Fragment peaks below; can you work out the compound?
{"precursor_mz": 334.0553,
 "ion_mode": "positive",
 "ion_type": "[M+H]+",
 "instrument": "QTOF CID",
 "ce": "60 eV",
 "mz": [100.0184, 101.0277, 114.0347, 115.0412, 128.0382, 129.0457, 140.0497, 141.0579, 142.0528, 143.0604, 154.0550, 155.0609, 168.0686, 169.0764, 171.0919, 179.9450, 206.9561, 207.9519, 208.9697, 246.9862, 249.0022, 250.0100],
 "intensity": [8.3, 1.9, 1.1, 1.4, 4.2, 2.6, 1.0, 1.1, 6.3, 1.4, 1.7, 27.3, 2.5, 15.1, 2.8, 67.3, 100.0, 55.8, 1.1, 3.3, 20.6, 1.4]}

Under [M+H]+, neutral M equals 334.0553 - 1.0073 = 333.0480 Da.
Elemental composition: C15H16BrN3O, +1.0 ppm, RDBE 9.
Subformula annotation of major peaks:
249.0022 C11H10BrN2+, loss of C4H7NO
206.9561 C8H4BrN2+, loss of C7H13NO
179.9450 C7H3BrN+, loss of C8H14N2O
169.0764 C11H9N2+, loss of C4H8BrNO
155.0609 C10H7N2+, loss of C5H10BrNO
142.0528 C9H6N2+, loss of C6H11BrNO
100.0184 C7H2N+, loss of C8H15BrN2O
Compound: 1-(2-bromo-4-cyanophenyl)-N-cyclopropylpyrrolidine-2-carboxamide. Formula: C15H16BrN3O. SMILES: N#Cc1ccc(N2CCCC2C(=O)NC2CC2)c(Br)c1.
